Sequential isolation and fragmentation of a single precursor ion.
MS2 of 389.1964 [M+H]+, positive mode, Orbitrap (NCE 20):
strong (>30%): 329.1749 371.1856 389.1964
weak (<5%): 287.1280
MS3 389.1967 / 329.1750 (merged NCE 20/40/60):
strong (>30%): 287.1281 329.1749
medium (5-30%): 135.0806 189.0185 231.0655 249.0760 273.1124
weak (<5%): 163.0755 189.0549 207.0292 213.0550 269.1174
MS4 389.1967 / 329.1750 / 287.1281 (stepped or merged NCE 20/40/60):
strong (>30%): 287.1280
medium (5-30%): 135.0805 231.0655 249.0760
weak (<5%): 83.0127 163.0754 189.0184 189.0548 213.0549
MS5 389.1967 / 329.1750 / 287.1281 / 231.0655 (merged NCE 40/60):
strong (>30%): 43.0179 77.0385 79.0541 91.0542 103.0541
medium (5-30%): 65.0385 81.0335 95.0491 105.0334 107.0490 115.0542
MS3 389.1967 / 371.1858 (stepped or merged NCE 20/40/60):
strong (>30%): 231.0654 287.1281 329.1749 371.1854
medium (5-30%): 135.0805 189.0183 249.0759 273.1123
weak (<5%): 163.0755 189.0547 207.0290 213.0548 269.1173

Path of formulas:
C22H29O6+, minus C2H4O2 gives C20H25O4+, minus C3H6 gives C17H19O4+, minus C4H8 gives C13H11O4+
C22H29O6+, minus H2O gives C22H27O5+
Q: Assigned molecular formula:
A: C22H28O6
Q: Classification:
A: Benzopyrans / 1-benzopyrans
Q: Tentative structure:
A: CCCC(CC(=O)O)c1c(O)c2c(c3c1OC(C)(C)C=C3)OC(C)C(C)C2=O
Q: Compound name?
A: Calolongic acid
